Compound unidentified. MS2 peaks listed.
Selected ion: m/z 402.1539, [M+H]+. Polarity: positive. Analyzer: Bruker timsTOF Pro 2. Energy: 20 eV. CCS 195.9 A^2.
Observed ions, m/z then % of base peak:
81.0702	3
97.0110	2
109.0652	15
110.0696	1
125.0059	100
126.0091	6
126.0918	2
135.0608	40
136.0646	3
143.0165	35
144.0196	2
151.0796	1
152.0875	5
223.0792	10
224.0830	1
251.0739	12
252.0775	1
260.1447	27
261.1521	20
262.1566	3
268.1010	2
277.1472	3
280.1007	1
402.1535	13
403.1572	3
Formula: C22H24FNO3S
Smiles: O=C(NC1CC1c1cccc(F)c1)C1(S(=O)(=O)c2ccccc2)CCCCC1
